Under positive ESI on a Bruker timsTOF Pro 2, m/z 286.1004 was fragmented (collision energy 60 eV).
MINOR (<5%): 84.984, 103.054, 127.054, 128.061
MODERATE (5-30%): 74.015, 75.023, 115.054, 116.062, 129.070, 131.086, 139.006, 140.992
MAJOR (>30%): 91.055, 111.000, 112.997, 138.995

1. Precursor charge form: [M+H-H2O]+
2. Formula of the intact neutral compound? C17H18ClNO2
3. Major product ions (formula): 138.995 C7H4ClO+, 116.062 C9H8+, 111.000 C6H4Cl+, 91.055 C7H7+, 75.023 C6H3+
4. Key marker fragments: 91.055 = benzyl/tropylium
5. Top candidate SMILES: c1cccc(Cl)c1C(=O)NC(C)C(O)Cc1ccccc1
